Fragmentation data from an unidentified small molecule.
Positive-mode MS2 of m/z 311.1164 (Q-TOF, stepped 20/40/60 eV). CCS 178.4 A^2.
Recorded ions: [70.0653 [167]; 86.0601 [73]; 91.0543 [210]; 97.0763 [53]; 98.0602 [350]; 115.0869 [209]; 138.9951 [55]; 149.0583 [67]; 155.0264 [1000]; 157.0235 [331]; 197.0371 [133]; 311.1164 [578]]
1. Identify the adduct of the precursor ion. [M+H]+
2. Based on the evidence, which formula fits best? C15H19ClN2O3
3. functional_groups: ester; amide; methoxy; secondary amine; benzene ring; pyrrolidine; aryl chloride
4. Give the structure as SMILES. COC(=O)CC(NC(=O)C1CCNC1)c1ccc(Cl)cc1
5. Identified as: methyl (3S)-3-(4-chlorophenyl)-3-{[(3R)-pyrrolidin-3-yl]formamido}propanoate
